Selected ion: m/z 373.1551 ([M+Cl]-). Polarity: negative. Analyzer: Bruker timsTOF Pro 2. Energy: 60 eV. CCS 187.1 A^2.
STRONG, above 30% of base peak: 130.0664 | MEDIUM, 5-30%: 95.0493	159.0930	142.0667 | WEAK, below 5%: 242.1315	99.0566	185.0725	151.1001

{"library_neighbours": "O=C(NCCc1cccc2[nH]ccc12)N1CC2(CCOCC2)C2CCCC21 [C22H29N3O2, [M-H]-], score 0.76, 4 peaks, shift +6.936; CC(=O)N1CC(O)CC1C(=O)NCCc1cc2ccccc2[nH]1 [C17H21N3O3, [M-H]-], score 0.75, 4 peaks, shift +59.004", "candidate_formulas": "C18H22N6O (+0.6 ppm), C16H31ClO5 (-0.9 ppm), C17H26F4O2 (-3.5 ppm); 35 CHNOPSFCl formulas within 10 ppm", "formula": "C18H22N6O", "smiles": "Cc1nnc2n1CC(C(=O)NCCc1cc3ccccc3[nH]1)N(C)C2"}
